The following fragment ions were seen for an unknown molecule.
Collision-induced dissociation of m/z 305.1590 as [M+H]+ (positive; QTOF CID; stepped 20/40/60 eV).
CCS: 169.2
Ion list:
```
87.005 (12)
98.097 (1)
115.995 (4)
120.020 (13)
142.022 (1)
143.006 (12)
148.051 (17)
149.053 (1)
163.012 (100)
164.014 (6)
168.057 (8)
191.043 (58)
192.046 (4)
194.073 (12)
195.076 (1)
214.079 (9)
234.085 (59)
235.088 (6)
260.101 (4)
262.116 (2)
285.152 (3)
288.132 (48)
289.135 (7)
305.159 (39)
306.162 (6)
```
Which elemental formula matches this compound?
C13H19F3N4O
Assigned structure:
N1(C(=O)c2cn(CC)nc2C(F)(F)F)CCNC(C)(C)C1
Record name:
1-[1-ethyl-3-(trifluoromethyl)-1H-pyrazole-4-carbonyl]-3,3-dimethylpiperazine
